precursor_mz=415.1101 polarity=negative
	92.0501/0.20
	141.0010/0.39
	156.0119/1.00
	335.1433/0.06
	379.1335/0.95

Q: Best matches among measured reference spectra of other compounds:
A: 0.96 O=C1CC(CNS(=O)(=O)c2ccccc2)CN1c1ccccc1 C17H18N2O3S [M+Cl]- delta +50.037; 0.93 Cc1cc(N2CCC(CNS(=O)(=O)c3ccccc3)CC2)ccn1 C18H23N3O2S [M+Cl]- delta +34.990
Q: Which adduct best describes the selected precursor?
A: [M+Cl]-
Q: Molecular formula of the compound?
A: C18H24N2O5S
Q: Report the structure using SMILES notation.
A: C1CN(S(=O)(=O)c2ccc(C(=O)O)cc2)CCC1C(=O)NC(C)CC=C
Q: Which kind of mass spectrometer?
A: Orbitrap ID-X
Q: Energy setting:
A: NCE 15/20/60 merged
